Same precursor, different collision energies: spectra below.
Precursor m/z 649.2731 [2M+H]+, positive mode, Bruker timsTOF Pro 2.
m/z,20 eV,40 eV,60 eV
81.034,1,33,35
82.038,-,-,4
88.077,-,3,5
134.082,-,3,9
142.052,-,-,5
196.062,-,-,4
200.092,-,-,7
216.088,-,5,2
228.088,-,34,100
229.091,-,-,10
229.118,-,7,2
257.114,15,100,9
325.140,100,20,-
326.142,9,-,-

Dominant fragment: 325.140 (C15H21N2O6+) at low energy, 228.088 (C10H14NO5+) at high energy.
For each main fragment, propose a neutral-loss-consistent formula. 325.140 C15H21N2O6+; 257.114 C11H17N2O5+; 228.088 C10H14NO5+; 81.034 C5H5O+. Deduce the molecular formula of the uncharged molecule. C15H20N2O6. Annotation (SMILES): COCCN(CC(=O)O)C(=O)C1CC(=O)N(Cc2ccco2)C1. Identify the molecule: 2-(1-{1-[(furan-2-yl)methyl]-5-oxopyrrolidin-3-yl}-N-(2-methoxyethyl)formamido)acetic acid.
